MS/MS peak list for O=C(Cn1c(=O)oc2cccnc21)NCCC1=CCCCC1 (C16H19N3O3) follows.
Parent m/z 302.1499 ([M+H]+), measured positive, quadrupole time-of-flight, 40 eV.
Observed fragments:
194.057 ... 0.19; 123.056 ... 1.00; 109.102 ... 0.05; 82.029 ... 0.08; 81.070 ... 0.02
67.055 ... 0.06
CCS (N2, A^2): 170.0
